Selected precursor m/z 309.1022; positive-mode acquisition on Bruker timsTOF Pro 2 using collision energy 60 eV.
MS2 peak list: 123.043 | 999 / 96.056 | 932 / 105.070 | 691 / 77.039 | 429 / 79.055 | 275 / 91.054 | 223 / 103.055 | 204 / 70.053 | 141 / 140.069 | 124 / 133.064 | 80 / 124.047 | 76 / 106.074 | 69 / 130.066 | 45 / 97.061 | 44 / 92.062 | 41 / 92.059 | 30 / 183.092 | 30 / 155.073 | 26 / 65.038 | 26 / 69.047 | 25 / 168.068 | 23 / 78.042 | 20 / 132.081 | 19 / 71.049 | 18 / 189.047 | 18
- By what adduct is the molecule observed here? [M+H]+
- Formula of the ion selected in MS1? C13H17N4O3S+
- formula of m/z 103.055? C8H7+
- Determine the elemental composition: C13H16N4O3S
- How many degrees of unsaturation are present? 8
- Structural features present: amide; sulfonamide; benzene ring; pyrazole
- What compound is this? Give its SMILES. Cc1ccc(C)c(S(=O)(=O)Nc2c(C(N)=O)n[nH]c2C)c1
